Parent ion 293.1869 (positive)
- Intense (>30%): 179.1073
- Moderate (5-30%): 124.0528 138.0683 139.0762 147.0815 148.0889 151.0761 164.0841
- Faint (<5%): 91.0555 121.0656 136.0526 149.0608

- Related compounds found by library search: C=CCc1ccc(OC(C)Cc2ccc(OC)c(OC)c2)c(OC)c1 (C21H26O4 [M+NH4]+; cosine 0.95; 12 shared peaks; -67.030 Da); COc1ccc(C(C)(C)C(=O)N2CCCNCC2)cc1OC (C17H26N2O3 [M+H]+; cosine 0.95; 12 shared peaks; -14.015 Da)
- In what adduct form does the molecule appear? [M+H]+
- Molecular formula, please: C16H24N2O3
- Ion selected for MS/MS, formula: C16H25N2O3+
- Assign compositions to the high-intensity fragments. 179.1073 C11H15O2+; 164.0841 C10H12O2+; 148.0889 C10H12O+; 147.0815 C10H11O+; 139.0762 C8H11O2+; 138.0683 C8H10O2+; 136.0526 C8H8O2+; 124.0528 C7H8O2+
- SMILES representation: COc1ccc(C(C)(C)C(=O)N2CCC(N)C2)cc1OC
- Which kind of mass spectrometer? Bruker timsTOF Pro 2
- CE: 40 eV
- CCS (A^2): 170.8
